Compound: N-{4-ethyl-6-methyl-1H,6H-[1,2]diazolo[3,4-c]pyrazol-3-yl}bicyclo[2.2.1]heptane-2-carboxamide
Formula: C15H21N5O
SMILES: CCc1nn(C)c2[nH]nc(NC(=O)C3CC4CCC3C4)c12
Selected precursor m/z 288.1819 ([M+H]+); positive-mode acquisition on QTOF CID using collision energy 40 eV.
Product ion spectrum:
strong (>30%): 95.086 [C7H11+] 149.083 [C7H9N4+] 151.098 [C7H11N4+] 166.109 [C7H12N5+]
medium (5-30%): 79.054 [C6H7+] 95.061 122.072 123.068 [C5H7N4+] 134.059 136.088 140.107 [C8H14NO+] 176.093 [C8H10N5+] 204.126 [C10H14N5+] 270.172 [C15H20N5+] 288.182 [C15H22N5O+]
